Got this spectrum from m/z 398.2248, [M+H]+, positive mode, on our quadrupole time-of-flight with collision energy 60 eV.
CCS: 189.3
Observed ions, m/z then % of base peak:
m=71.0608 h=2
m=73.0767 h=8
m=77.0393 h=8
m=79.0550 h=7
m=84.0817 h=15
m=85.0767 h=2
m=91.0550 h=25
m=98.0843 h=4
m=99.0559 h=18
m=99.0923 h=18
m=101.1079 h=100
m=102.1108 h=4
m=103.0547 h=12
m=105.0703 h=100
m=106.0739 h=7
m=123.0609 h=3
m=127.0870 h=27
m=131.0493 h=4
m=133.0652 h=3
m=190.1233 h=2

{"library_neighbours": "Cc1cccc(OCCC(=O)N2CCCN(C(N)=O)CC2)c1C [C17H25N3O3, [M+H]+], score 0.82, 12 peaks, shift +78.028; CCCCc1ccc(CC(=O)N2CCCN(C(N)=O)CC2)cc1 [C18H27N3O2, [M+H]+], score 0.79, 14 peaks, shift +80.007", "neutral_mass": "397.2166", "candidate_formulas": "C15H30ClF2N7O (+1.7 ppm), C23H28FN3O2 (+2.4 ppm), C19H34ClF2NO3 (-5.0 ppm), C15H29F2N5O5 (+9.7 ppm); 56 CHNOPSFCl formulas within 10 ppm", "formula": "C23H28FN3O2", "fragments": "127.0870 C6H11N2O+, 105.0703 C8H9+, 101.1079 C5H13N2+", "groups": "amide; urea; benzene ring; aryl fluoride", "smiles": "O=C(CCc1ccccc1)N1CCCN(C(=O)NCCc2ccc(F)cc2)CC1"}
